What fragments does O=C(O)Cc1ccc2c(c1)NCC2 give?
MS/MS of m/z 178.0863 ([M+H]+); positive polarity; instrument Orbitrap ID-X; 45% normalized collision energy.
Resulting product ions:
1) mz 86.0033 intens 0.38
2) mz 105.0696 intens 0.10
3) mz 115.0540 intens 0.11
4) mz 117.0571 intens 0.24
5) mz 119.0727 intens 0.06
6) mz 132.0806 intens 1.00
7) mz 133.0885 intens 0.13
8) mz 134.0963 intens 0.07
9) mz 160.0757 intens 0.04
10) mz 178.0864 intens 0.20
